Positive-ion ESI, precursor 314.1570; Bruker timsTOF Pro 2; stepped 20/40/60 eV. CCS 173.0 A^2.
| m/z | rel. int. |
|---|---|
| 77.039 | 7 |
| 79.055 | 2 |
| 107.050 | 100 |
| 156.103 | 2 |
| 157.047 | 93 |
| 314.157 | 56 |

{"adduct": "[M+H]+", "neutral_mass": "313.1489", "precursor_ion": "C16H22F2NO3+", "fragments": "157.047 C8H7F2O+", "formula": "C16H21F2NO3", "rdbe": "6", "groups": "tertiary amine, benzene ring, morpholine", "smiles": "FC(F)Oc1ccc(CN2CCOC3(CCOCC3)C2)cc1"}
